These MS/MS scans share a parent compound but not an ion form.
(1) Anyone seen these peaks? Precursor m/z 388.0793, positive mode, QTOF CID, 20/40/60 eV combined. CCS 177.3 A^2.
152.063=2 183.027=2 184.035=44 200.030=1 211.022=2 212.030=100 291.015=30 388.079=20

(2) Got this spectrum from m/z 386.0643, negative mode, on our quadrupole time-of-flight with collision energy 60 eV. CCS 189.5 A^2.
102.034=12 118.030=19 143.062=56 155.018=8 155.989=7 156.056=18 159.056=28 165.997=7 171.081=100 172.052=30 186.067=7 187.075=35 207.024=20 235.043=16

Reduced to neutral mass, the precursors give 387.0720 from 388.0793 as [M+H]+, 387.0716 from 386.0643 as [M-H]-.
{"formula": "C18H17N3O3S2", "fragments": "from the [M-H]- precursor, 186.067 C10H8N3O-; 156.056 C9H6N3-; 155.018 C7H7O2S-; 118.030 C7H4NO-; 102.034 C7H4N-", "smiles": "Cn1cc(NC(=O)c2ccccc2Sc2ccc(S(C)(=O)=O)cc2)cn1"}
